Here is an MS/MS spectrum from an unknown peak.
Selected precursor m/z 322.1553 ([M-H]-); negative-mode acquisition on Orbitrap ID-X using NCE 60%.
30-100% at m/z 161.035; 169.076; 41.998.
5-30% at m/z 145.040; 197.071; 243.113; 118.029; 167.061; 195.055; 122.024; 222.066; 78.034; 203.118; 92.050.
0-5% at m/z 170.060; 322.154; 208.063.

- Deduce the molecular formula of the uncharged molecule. C19H21N3O2
- Best-matching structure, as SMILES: O=C(Nc1ccccc1C(=O)NC1CCCCC1)c1ccncc1
- Annotated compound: N-[2-(cyclohexylcarbamoyl)phenyl]pyridine-4-carboxamide
